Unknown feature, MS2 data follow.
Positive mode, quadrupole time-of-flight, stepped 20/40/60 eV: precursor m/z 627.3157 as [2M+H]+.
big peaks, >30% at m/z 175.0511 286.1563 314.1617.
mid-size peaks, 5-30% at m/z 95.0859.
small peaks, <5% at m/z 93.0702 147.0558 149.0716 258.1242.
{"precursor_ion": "C32H39N10O4+", "formula": "C16H19N5O2", "groups": "amide, methoxy, benzene ring, pyrrolidine", "smiles": "COc1ccc(C(=O)N2CCC3(CCC3)C2)cc1-n1cnnn1"}
